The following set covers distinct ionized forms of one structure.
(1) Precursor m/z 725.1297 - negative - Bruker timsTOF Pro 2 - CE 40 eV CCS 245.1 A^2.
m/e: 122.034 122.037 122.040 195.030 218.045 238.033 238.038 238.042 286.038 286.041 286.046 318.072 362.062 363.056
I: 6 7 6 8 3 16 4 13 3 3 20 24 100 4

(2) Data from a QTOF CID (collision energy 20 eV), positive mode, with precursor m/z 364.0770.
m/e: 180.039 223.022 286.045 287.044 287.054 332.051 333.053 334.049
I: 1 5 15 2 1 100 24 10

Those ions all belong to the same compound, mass 363.0685 from 725.1297 as [2M-H]-, 363.0697 from 364.0770 as [M+H]+.
{"formula": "C16H14FN3O4S", "fragments": "from the [2M-H]- precursor, 362.062 C16H13FN3O4S-, 318.072 C15H13FN3O2S-", "smiles": "COCc1c(C(=O)Nc2ccn(CC(=O)O)n2)sc2cccc(F)c12"}
